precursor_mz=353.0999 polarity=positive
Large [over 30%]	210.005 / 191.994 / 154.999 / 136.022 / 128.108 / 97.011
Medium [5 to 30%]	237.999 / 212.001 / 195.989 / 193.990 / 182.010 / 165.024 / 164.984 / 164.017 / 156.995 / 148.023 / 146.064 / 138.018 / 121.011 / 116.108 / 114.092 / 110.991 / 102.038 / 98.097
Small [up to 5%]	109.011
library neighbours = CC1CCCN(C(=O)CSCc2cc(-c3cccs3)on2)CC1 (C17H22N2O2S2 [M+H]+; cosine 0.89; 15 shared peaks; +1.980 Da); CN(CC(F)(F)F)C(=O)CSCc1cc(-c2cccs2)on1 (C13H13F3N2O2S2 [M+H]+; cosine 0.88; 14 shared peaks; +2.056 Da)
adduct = [M+H]+
formula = C16H20N2O3S2
smiles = CC1CN(C(=O)CSCc2cc(-c3cccs3)on2)CC(C)O1
instrument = Bruker timsTOF Pro 2
collision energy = 40 eV
ccs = 184.6
